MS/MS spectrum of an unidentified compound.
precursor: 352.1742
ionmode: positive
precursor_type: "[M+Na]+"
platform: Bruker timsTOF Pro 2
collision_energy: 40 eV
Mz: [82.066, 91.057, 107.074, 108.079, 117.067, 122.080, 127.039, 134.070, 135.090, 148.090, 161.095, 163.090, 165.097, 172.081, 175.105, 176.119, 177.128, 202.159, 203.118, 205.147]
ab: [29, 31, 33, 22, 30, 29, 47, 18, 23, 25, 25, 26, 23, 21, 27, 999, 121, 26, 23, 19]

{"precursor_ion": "C17H23N5NaO2+", "formula": "C17H23N5O2", "rdbe": "9", "smiles": "C1COC(c2cnn(CC)c2)C(CNC(=O)c2cncnc2C)C1"}
